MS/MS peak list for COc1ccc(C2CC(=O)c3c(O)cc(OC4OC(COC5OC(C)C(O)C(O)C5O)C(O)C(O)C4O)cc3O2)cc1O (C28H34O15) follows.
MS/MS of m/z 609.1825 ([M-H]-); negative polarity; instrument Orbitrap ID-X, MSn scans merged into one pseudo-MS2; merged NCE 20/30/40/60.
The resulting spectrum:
{"peaks": [[65.0030,243,"C4HO-"],[107.0136,208,"C6H3O2-"],[108.0214,420,"C6H4O2-"],[134.0369,178,"C8H6O2-"],[136.0161,259,"C7H4O3-"],[151.0031,332,"C7H3O4-"],[164.0109,570,"C8H4O4-"],[301.0704,999,"C16H13O6-"]]}
